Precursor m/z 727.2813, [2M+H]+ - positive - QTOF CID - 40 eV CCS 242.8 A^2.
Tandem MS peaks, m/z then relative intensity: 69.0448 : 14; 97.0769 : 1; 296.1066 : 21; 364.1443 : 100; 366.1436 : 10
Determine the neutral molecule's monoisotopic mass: 363.1365
Which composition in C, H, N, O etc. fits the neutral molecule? C16H21N5O3S
Deduced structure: CNC(=O)c1ccc(S(=O)(=O)N2CCN(C)C(c3ncc[nH]3)C2)cc1
